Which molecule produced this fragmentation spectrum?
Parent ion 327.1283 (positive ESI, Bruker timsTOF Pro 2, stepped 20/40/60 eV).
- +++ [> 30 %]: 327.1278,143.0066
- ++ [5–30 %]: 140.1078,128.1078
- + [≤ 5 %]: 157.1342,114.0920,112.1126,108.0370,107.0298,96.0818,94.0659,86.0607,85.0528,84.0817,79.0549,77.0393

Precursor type [M+H]+; M(neutral) = 327.1283 - 1.0073 = 326.1210 Da.
Taking C16H20ClFN2O2 from the 53 candidates at 10 ppm (+4.0 ppm error, RDBE 7).
Key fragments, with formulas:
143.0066 C7H5ClF+, loss of C9H16N2O2
140.1078 C8H14NO+, loss of C8H7ClFNO
128.1078 C7H14NO+, loss of C9H7ClFNO
It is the C16H20ClFN2O2 compound drawn as O=C(Cc1ccc(F)cc1Cl)NCC1CN(C2CC2)CCO1.
